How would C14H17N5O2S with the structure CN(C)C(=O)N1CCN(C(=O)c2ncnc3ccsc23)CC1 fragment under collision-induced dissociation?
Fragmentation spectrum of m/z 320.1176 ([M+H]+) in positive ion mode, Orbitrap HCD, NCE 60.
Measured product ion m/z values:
m/z	INTENSITY
70.0287	2.8
72.0443	100.0
135.0011	73.4
137.0168	4.6
151.0324	24.2
163.0324	3.2
204.0227	9.0
